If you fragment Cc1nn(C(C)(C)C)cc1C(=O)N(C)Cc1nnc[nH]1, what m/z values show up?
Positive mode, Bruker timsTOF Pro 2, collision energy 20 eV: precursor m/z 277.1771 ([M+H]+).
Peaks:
277.1777 6 C13H21N6O+
221.1151 9 C9H13N6O+
165.1031 100 C9H13N2O+
113.0827 10 C4H9N4+
109.0404 46 C5H5N2O+
